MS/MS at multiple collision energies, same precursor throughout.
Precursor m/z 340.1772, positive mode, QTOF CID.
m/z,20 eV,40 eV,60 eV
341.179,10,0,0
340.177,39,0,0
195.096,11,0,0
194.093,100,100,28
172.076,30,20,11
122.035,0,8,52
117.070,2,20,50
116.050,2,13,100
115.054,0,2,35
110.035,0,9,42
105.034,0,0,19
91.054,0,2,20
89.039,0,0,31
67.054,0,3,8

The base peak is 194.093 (C9H12N3O2+) when the collision energy is low and 116.050 (C8H6N+) when it is high.
What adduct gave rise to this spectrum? [M+H]+. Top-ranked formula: C18H21N5O2. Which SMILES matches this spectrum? CN(Cc1ccc(C#N)cc1)C(=O)Nc1ccnn1CC1CCOC1. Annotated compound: 1-[(4-cyanophenyl)methyl]-1-methyl-3-{1-[(oxolan-3-yl)methyl]-1H-pyrazol-5-yl}urea.
